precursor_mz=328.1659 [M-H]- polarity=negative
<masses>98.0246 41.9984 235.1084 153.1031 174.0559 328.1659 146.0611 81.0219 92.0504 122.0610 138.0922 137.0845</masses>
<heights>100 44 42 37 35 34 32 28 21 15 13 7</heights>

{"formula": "C18H23N3O3", "precursor_ion": "C18H22N3O3-", "smiles": "CC1(C)CC(=O)CC(=NNC(=O)CCC(=O)Nc2ccccc2)C1", "instrument": "Orbitrap ID-X, MSn scans merged into one pseudo-MS2", "collision_energy": "merged NCE 20/30/40/60"}
